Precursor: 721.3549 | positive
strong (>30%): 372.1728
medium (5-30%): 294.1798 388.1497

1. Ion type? [2M+Na]+
2. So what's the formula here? C18H27N3O2S
3. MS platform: Bruker timsTOF Pro 2
4. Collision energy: 20 eV
5. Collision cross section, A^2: 242.0
